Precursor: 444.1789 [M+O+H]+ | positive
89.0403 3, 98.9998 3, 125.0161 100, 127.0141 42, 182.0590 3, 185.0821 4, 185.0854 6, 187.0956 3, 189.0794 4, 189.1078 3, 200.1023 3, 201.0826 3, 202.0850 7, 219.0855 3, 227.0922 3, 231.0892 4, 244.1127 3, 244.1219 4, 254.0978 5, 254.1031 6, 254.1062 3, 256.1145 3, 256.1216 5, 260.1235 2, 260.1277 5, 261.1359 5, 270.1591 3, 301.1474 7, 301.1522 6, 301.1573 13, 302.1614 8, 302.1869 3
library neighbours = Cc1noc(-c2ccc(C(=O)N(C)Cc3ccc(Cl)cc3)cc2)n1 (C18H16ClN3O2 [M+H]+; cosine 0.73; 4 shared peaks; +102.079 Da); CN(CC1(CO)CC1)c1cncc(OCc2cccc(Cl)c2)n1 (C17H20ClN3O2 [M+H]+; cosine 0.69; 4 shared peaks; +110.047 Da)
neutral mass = 427.1775
candidate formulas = C22H26ClN5O2 (-1.9 ppm), C17H28F3N3O4S (+3.4 ppm), C15H30F4NO6P (+4.7 ppm), C13H30F4N5O2PS (-6.3 ppm), C17H26FN7O3S (-8.1 ppm); 140 CHNOPSFCl formulas within 10 ppm
formula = C22H26ClN5O2
diagnostic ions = 125.0161 = chlorobenzyl
smiles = CCOC(=O)c1cnc2c(c(C)nn2C)c1N1CCN(Cc2ccc(Cl)cc2)CC1
name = ethyl 4-{4-[(4-chlorophenyl)methyl]piperazin-1-yl}-1,3-dimethyl-1H-pyrazolo[3,4-b]pyridine-5-carboxylate
instrument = Bruker timsTOF Pro 2
collision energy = 40 eV
ccs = 208.1
